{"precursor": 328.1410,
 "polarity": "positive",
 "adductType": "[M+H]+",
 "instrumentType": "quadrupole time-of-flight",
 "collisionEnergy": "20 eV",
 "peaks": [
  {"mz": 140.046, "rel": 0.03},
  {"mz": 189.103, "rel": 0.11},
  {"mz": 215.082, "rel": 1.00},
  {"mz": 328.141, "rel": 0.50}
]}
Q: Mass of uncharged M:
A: 327.1331
Q: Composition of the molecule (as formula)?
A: C16H17N5O3
Q: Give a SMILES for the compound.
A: COc1ccccc1-n1ncc(C(=O)N(C)Cc2ncon2)c1C
